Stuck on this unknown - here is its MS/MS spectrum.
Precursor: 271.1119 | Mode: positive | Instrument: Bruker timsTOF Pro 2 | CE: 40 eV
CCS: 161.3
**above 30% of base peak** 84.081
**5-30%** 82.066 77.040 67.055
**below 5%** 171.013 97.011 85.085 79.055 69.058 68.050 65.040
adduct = [M+H]+
neutral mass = 270.1038
precursor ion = C12H19N2O3S+
fragments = 84.081 C5H10N+, 82.066 C5H8N+, 77.040 C6H5+, 69.058 C4H7N+, 67.055 C5H7+
diagnostic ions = 77.040 = phenyl
formula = C12H18N2O3S
rdbe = 5
groups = methoxy; primary amine; sulfonamide; benzene ring
smiles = COc1ccccc1S(=O)(=O)NC(CN)C1CC1
